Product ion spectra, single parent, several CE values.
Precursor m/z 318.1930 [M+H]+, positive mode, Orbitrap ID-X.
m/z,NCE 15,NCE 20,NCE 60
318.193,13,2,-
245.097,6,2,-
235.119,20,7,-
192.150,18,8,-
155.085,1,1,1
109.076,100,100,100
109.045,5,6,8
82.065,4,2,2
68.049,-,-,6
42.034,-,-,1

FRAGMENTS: 192.150 C11H18N3+; 109.076 C6H9N2+
FORMULA: C16H23N5O2
SMILES: COc1cnc(OC2CCN(Cc3cn(C)nc3C)CC2)nc1
NAME: 2-({1-[(1,3-dimethyl-1H-pyrazol-4-yl)methyl]piperidin-4-yl}oxy)-5-methoxypyrimidine
